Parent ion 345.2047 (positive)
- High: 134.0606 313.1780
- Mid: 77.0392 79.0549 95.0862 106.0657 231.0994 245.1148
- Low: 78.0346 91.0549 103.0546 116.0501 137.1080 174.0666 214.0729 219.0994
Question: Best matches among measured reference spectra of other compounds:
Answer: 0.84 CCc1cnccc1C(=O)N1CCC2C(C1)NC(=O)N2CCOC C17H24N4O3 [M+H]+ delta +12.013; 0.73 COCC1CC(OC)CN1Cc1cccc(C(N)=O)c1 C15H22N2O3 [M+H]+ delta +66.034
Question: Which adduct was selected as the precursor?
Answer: [M+H]+
Question: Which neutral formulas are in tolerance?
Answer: C16H29ClN4O2 (-1.4 ppm), C17H24N6O2 (+3.9 ppm), C17H32N2OS2 (+5.3 ppm); 36 CHNOPSFCl formulas within 10 ppm
Question: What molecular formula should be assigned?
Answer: C17H24N6O2
Question: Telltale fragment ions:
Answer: 91.0549 = benzyl/tropylium; 77.0392 = phenyl
Question: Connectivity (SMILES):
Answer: COC1(C)CCCN(c2nnnn2Cc2cccc(C(N)=O)c2)CC1
Question: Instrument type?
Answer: Bruker timsTOF Pro 2
Question: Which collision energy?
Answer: stepped 20/40/60 eV
Question: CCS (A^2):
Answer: 178.2
